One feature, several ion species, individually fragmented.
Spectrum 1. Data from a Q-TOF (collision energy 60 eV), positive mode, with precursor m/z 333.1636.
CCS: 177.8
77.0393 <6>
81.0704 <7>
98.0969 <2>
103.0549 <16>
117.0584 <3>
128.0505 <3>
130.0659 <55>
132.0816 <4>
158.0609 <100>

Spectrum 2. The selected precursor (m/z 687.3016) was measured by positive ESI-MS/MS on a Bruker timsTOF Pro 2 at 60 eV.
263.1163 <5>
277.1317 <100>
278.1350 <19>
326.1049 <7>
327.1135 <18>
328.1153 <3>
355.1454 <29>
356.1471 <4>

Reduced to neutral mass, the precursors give 332.1563 from 333.1636 as [M+H]+; 332.1562 from 687.3016 as [2M+Na]+.
Q: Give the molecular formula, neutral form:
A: C18H24N2O2S
Q: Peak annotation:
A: from the [2M+Na]+ precursor, 327.1135 C16H20N2NaO2S+; 277.1317 C16H18N2NaO+; 263.1163 C15H16N2NaO+
Q: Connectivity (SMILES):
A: CCS(=O)C1CCCC(NC(=O)c2c(C)[nH]c3ccccc23)C1
